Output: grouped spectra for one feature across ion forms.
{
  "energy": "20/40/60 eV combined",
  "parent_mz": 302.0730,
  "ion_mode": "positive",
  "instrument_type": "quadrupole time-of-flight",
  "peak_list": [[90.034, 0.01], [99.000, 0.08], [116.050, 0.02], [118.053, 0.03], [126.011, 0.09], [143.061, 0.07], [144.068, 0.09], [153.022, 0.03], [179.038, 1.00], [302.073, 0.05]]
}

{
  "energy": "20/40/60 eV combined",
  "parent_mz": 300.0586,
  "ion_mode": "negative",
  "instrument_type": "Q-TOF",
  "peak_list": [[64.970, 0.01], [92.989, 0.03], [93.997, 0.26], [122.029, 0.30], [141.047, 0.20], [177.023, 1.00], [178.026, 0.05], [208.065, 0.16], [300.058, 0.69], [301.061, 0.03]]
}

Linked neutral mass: 301.0657 from 302.0730 as [M+H]+, 301.0659 from 300.0586 as [M-H]-
Neutral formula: C12H16ClN3O2S
Peak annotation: from the [M+H]+ precursor, 179.038 C9H8ClN2+; 153.022 C7H6ClN2+; 144.068 C9H8N2+; 143.061 C9H7N2+; 118.053 C7H6N2+
Report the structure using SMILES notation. CCS(=O)(=O)N(C)C(C)c1nc2cc(Cl)ccc2[nH]1
